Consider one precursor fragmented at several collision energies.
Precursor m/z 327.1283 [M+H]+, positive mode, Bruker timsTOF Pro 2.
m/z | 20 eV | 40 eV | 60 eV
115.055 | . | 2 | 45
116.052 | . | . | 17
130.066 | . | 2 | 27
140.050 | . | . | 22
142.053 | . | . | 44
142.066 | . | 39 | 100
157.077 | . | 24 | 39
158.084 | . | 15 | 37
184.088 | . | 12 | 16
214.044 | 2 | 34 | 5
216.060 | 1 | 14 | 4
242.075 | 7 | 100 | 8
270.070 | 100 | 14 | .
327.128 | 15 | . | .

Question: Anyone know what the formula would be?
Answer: C17H18N4OS
Question: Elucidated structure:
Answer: Cc1cc2nnc(SC(C)C(=O)NC3CC3)n2c2ccccc12
